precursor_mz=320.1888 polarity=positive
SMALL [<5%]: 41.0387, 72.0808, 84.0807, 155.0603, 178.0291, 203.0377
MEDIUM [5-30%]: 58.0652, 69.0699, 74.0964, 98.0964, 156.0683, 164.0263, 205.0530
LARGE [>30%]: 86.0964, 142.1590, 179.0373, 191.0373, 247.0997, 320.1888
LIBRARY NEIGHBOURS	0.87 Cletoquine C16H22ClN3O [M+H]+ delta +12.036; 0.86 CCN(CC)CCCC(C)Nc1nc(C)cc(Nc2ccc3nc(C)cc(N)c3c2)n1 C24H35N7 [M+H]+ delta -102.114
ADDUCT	[M+H]+
FORMULA	C18H26ClN3
CLASS	Quinolines and derivatives / Aminoquinolines and derivatives
NAME	Chloroquine
SMILES	CCN(CC)CCCC(C)Nc1ccnc2cc(Cl)ccc12
INSTRUMENT	Orbitrap ID-X
COLLISION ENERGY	merged NCE 15/20/60
